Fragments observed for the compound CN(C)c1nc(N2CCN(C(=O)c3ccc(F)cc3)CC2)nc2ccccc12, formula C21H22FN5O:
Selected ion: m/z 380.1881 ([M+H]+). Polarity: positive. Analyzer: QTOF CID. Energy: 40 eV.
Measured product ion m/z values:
mz,intensity,formula
380.189,38,C21H23FN5O+
362.178,6,C21H21FN5+
337.146,3,C19H18FN4O+
256.156,12,C14H18N5+
215.130,23,
192.083,4,C11H11FNO+
189.114,5,
172.088,2,
166.067,10,C9H9FNO+
123.025,100,C7H4FO+
95.030,9,C6H4F+
